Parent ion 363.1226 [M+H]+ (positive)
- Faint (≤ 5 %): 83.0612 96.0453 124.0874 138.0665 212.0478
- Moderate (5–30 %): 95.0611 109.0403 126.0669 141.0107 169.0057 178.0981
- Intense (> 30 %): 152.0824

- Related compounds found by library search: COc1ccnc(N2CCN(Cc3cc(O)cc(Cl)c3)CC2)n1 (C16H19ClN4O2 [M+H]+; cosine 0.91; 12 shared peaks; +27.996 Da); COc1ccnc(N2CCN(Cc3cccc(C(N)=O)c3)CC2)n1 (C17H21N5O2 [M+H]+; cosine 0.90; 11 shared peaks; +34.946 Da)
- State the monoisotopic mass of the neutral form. 362.1146
- Which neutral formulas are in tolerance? C14H20ClFN4O4 (-1.1 ppm), C17H19ClN4O3 (+2.1 ppm), C16H19N4O4P (+2.6 ppm), C23H22S2 (-2.7 ppm), C16H24Cl2N2O3 (-3.0 ppm); 118 CHNOPSFCl formulas within 10 ppm
- Which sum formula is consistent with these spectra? C17H19ClN4O3
- Suggested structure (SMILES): COc1ccnc(N2CCN(Cc3ccc(C(=O)O)c(Cl)c3)CC2)n1
- Molecule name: 2-chloro-4-{[4-(4-methoxypyrimidin-2-yl)piperazin-1-yl]methyl}benzoic acid
- Instrument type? Bruker timsTOF Pro 2
- CE: 40 eV
- CCS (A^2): 191.6
